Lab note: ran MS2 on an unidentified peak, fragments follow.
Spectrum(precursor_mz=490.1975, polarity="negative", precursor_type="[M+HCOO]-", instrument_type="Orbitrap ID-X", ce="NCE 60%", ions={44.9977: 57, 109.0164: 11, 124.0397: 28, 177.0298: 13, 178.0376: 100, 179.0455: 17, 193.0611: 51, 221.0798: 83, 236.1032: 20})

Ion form [M+HCOO]-; neutral M computed as 490.1975 - 44.9982 = 445.1993.
75 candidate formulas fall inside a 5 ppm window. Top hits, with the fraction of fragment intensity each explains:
C21H28ClN7O2 0.0 ppm, 100%
C20H28N7O3P +0.4 ppm, 100%
C18H31N5O6S -0.5 ppm, 100%
C21H27F4N3O3 +1.0 ppm, 100%
C26H27N3O4 -1.9 ppm, 100%
Coverage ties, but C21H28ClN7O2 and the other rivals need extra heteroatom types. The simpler C26H27N3O4 is right (-1.9 ppm; RDBE 15).
Given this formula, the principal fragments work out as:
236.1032 C11H14N3O3-, loss of C16H14O3
193.0611 C9H9N2O3-, loss of C18H19NO3
179.0455 C8H7N2O3-, loss of C19H21NO3
178.0376 C8H6N2O3-, loss of C19H22NO3
177.0298 C8H5N2O3-, loss of C19H23NO3
124.0397 C6H6NO2-, loss of C21H22N2O4
109.0164 C5H3NO2-, loss of C22H25N2O4
Substructures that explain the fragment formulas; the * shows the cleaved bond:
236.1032 *NCCN1CCn2cc(OC)c(=O)cc2C1=O
193.0611 *N1CCn2cc(OC)c(=O)cc2C1=O
179.0455 *Oc1cn2c(cc1=O)C(=O)N(*)CC2
178.0376 *Oc1cn2c(cc1=O)C(=O)N(*)CC2
Output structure COc1cn2c(cc1=O)C(=O)N(CCNC(=O)CC(c1ccccc1)c1ccccc1)CC2, formula C26H27N3O4.
